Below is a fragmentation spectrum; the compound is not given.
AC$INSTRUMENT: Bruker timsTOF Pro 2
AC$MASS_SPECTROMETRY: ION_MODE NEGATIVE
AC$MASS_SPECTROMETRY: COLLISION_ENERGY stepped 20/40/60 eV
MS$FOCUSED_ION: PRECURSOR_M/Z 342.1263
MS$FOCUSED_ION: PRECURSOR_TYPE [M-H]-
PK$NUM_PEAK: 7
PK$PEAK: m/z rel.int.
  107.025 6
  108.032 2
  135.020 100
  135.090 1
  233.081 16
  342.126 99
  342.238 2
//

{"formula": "C18H18FN3O3", "smiles": "O=C(CN1CCCC1=O)Nc1ccc(=O)n(Cc2cccc(F)c2)c1"}
